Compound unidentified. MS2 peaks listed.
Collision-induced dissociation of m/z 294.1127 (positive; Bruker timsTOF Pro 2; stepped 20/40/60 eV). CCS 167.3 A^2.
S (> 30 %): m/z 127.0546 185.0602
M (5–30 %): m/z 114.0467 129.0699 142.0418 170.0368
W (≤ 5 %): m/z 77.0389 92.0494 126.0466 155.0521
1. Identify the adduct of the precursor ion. [M+H]+
2. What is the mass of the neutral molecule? 293.1052
3. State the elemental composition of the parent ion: C18H16NO3+
4. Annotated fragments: 185.0602 C12H9O2+; 170.0368 C11H6O2+; 142.0418 C10H6O+; 129.0699 C10H9+; 127.0546 C10H7+
5. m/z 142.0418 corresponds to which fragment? C10H6O+
6. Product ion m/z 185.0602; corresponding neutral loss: C6H7NO
7. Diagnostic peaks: 77.0389 = phenyl
8. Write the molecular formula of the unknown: C18H15NO3
9. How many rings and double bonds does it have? 12
10. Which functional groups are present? ester, methoxy, benzene ring, pyridine
11. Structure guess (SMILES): COc1cc2ccccc2cc1C(=O)OCc1ccccn1
